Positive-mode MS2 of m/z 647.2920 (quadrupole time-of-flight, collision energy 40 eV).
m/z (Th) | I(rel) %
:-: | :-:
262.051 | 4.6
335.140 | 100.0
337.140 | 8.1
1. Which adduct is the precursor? [2M+Na]+
2. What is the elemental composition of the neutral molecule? C15H24N2O3S
3. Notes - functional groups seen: sulfone; urea; benzene ring
4. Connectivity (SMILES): C(C)(C)(C)NC(=O)NC(C)CS(=O)(=O)c1ccc(C)cc1
